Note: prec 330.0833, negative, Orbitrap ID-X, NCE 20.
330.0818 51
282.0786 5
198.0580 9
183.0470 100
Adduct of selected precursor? [M-H]-
Formula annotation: C14H21NO4S2
Fragment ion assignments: 282.0786 C13H16NO4S-, 198.0580 C9H12NO2S-, 183.0470 C9H11O2S-
Class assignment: Carboxylic acids and derivatives / Amino acids, peptides, and analogues
What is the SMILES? CSCCC(NS(=O)(=O)c1ccc(C(C)C)cc1)C(=O)O
